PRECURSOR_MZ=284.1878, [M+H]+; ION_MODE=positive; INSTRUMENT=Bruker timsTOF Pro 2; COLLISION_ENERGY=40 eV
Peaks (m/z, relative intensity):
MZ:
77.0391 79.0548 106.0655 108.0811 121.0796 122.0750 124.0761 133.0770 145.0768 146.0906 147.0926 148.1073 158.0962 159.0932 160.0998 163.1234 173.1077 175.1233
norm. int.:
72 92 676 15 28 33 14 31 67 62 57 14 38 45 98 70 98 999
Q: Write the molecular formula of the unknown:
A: C16H21N5
Q: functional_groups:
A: aniline nitrogen, pyridine, pyrrolidine, pyrimidine
Q: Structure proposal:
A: Cc1ccnc(NCc2ccc(C)nc2N2CCCC2)n1
